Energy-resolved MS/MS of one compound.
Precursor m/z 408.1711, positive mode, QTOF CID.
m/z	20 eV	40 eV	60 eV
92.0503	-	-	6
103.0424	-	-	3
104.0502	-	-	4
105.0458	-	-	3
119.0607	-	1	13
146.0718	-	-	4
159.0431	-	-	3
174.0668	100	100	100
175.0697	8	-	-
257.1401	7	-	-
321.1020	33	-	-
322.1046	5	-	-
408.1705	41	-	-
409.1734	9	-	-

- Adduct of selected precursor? [M+H]+
- Fragment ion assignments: 321.1020 C14H17N4O3S+, 174.0668 C9H8N3O+
- Formula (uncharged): C18H25N5O4S
- SMILES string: c1nn(C)c(-n2cccc2)c1C(=O)N1CCCC(S(=O)(=O)N2CCOCC2)C1
- Structure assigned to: 4-({1-[1-methyl-5-(1H-pyrrol-1-yl)-1H-pyrazole-4-carbonyl]piperidin-3-yl}sulfonyl)morpholine
